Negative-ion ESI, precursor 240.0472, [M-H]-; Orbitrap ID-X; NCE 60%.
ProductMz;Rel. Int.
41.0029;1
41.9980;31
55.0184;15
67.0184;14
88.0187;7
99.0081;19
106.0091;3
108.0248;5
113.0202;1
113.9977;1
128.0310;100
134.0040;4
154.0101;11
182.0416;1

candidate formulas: C8H14Cl2FN3 (-1.7 ppm), C14H8FNO2 (+2.4 ppm), C11H9F2NO3 (-2.4 ppm); 10 CHNOPSFCl formulas within 5 ppm
formula: C11H9F2NO3
fragments: 128.0310 C6H4F2N-, 99.0081 C4H3O3-, 67.0184 C4H3O-, 55.0184 C3H3O-, 41.9980 CNO-
rdbe: 7
groups: carboxylic acid, lactam, benzene ring, aryl fluoride
name: 1-(3,4-difluorophenyl)-5-oxopyrrolidine-3-carboxylic acid
smiles: O=C(O)C1CC(=O)N(c2ccc(F)c(F)c2)C1
